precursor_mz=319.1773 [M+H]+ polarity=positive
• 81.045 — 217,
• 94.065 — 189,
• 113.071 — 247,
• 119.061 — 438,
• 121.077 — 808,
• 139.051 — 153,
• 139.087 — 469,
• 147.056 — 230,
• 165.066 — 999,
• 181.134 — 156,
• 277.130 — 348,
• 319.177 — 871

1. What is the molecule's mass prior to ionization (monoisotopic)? 318.1692
2. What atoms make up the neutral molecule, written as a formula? C16H22N4O3
3. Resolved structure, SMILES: Cc1cc(CNC(=O)C2CCOC2c2ccnn2C(C)C)on1
4. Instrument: Bruker timsTOF Pro 2
5. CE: 20/40/60 eV combined
6. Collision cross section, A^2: 169.3
